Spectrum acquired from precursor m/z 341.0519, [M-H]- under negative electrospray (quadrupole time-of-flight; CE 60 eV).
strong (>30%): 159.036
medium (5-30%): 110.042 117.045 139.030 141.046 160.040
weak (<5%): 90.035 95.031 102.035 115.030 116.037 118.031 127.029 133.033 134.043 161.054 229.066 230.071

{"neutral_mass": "342.0587", "fragments": "159.036 C9H4FN2-; 141.046 C9H5N2-; 139.030 C9H3N2-", "formula": "C16H11FN4O2S", "groups": "aniline nitrogen; nitrile; sulfonamide; benzene ring; pyrazole; aryl fluoride", "smiles": "S(=O)(=O)(Nc1ccccc1C#N)c1cnn(-c2ccccc2F)c1"}
